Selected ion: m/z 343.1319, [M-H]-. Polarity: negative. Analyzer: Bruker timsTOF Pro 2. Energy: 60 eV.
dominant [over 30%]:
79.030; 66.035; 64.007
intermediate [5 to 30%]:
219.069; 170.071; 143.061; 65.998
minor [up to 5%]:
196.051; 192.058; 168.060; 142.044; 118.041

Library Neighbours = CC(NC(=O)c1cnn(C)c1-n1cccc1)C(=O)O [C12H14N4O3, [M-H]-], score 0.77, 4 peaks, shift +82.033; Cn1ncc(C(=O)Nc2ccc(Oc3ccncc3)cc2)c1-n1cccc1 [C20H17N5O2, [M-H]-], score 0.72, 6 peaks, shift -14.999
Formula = C19H16N6O
Rdbe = 15
Smiles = Cn1ncc(C(=O)Nc2cnc(-c3ccccc3)nc2)c1-n1cccc1
